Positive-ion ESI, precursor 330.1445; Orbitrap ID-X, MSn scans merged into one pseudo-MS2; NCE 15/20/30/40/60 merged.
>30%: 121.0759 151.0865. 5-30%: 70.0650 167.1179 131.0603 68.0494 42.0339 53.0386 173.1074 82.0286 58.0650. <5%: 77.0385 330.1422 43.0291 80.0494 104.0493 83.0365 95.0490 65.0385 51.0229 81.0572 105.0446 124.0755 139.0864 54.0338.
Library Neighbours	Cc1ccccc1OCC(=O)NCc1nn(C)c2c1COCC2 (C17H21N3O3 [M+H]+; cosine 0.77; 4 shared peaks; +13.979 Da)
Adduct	[M+H]+
Formula	C17H19N3O4
Precursor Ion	C17H20N3O4+
Diagnostic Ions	77.0385 = phenyl
Groups	ester, amide, methoxy, benzene ring, pyrazole
Smiles	Cn1nc(CNC(=O)c2ccc(C(=O)OC)cc2)c2c1CCOC2
